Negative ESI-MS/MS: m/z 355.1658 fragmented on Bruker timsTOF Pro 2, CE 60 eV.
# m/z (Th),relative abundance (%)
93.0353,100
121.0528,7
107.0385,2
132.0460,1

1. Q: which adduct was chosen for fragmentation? [M-H]-
2. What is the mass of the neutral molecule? 356.1736
3. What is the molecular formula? C20H24N2O4
4. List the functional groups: carboxylic acid, methoxy, tertiary amine, aniline nitrogen, benzene ring, piperazine
5. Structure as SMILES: COc1cccc(N2CCN(CCOc3ccccc3C(=O)O)CC2)c1
